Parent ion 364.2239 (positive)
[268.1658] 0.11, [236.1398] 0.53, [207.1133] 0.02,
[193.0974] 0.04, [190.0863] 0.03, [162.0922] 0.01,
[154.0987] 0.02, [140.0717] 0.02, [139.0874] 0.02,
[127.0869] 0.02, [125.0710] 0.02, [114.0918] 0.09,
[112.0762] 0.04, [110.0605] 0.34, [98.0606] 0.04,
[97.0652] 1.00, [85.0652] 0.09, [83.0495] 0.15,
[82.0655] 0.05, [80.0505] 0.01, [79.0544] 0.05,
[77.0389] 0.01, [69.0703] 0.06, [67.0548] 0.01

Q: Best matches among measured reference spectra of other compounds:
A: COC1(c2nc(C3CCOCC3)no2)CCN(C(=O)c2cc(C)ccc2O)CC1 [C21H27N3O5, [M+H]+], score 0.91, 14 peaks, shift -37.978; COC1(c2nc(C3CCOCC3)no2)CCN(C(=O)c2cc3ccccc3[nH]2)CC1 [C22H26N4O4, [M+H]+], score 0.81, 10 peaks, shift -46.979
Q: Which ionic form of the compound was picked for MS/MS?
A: [M+H]+
Q: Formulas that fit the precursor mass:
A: C12H26F5N7 (-1.0 ppm), C20H25N7 (-1.4 ppm), C19H29N3O4 (+2.2 ppm), C20H30FN3S (+6.0 ppm), C15H31FN5O2P (-9.1 ppm); 30 CHNOPSFCl formulas within 10 ppm
Q: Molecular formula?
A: C19H29N3O4
Q: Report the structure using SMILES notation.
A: COC1(c2nc(C3CCOCC3)no2)CCN(C(=O)C2CC2(C)C)CC1
Q: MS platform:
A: Bruker timsTOF Pro 2
Q: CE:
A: 40 eV
Q: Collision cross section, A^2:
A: 185.6
